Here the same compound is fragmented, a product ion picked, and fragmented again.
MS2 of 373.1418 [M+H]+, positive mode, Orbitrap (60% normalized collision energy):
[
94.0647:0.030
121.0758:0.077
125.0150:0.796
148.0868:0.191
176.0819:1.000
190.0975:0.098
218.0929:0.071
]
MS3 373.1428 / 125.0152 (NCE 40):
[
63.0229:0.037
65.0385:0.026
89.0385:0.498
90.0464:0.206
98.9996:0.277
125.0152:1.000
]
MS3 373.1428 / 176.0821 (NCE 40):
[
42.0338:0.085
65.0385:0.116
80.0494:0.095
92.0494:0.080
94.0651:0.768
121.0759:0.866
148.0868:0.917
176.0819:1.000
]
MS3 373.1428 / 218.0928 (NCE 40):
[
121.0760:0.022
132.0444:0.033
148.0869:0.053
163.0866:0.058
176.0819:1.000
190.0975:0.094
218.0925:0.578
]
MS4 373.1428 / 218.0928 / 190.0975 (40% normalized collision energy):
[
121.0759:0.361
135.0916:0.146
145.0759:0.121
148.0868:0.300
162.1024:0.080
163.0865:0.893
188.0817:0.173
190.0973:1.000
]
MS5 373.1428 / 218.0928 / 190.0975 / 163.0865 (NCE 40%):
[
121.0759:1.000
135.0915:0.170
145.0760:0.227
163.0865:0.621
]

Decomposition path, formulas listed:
C19H22ClN4O2+, minus C12H16N4O2 gives C7H6Cl+
C19H22ClN4O2+, minus C10H12ClNO gives C9H10N3O+
C19H22ClN4O2+, minus C8H10ClN gives C11H12N3O2+, minus CO gives C10H12N3O+, minus CHN gives C9H11N2O+
1. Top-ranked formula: C19H21ClN4O2
2. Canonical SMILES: Cc1nc2cc(=O)[nH]n2c(C)c1CCC(=O)N(C)Cc1ccc(Cl)cc1
